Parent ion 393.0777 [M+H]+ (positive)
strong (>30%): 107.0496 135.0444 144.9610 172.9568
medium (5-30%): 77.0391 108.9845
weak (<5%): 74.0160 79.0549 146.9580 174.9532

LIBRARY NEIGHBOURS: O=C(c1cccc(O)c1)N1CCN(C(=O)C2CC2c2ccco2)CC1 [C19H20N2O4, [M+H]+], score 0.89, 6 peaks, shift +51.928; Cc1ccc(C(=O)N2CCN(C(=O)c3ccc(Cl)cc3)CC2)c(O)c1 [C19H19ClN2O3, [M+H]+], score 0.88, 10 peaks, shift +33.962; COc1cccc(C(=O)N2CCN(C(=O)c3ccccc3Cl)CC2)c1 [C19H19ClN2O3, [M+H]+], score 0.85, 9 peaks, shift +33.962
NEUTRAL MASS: 392.0694
CANDIDATE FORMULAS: C19H18Cl2N2O3 (+2.5 ppm), C16H6F2N10O (+2.6 ppm), C17H16N2O7S (+6.6 ppm), C11H15ClFN8O3P (+6.9 ppm), C16H11F3N6OS (+9.5 ppm); 209 CHNOPSFCl formulas within 10 ppm
FORMULA: C19H18Cl2N2O3
FRAGMENTS: 172.9568 C7H3Cl2O+, 144.9610 C6H3Cl2+, 107.0496 C7H7O+
SMILES: O=C(O)c1ccc(CN2CCN(C(=O)c3c(Cl)cccc3Cl)CC2)cc1
INSTRUMENT: Bruker timsTOF Pro 2
COLLISION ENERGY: 60 eV
CCS: 195.3
